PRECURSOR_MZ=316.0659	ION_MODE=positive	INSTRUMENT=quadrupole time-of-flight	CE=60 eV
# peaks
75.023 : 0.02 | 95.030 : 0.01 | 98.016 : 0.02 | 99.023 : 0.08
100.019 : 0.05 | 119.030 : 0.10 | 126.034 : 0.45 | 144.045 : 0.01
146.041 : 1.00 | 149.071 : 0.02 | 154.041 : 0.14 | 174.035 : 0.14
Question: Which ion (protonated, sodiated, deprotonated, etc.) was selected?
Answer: [M+H]+
Question: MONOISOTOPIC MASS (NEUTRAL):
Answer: 315.0575
Question: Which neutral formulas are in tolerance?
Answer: C10H13ClF3N3O3 (-3.6 ppm), C16H11ClFN3O (+3.7 ppm), C9H5F4N9 (-5.7 ppm), C11H20Cl2NO3P (+9.0 ppm), C10H14N5O3PS (+9.9 ppm); 60 CHNOPSFCl formulas within 10 ppm
Question: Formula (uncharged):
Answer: C16H11ClFN3O
Question: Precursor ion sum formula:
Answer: C16H12ClFN3O+
Question: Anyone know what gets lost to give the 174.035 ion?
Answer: C6H7ClN2
Question: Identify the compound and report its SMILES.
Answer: CN(C(=O)c1cc(F)cc2cccnc12)c1ccc(Cl)cn1
